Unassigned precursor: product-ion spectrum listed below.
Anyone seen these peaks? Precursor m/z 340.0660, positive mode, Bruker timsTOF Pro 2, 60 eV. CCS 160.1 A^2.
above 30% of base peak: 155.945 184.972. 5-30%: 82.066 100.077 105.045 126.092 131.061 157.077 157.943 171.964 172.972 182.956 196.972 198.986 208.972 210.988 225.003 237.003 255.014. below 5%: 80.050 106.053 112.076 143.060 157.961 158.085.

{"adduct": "[M+H]+", "neutral_mass": "339.0582", "precursor_ion": "C14H19BrN3O2+", "fragments": "255.014 C10H12BrN2O+; 184.972 C6H6BrN2+; 155.945 C5H3BrN+", "diagnostic_ions": "100.077 = methylene-morpholinium", "formula": "C14H18BrN3O2", "rdbe": "7", "groups": "amide, aniline nitrogen, pyridine, piperidine, morpholine, aryl bromide", "smiles": "c1(N2CCC3OCCN(C(C)=O)C3C2)ncccc1Br"}
